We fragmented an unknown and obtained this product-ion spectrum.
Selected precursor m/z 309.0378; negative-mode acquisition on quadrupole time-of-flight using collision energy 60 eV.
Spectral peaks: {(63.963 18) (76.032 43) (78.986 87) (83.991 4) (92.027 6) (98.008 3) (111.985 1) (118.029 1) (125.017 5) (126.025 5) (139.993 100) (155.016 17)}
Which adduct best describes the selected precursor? [M-H]-. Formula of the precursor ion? C13H13N2O3S2-. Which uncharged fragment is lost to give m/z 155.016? C6H6N2OS. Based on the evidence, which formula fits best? C13H14N2O3S2. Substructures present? amide, sulfone, benzene ring, thiazole. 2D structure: Cc1nc(CNC(=O)c2ccc(S(C)(=O)=O)cc2)cs1.
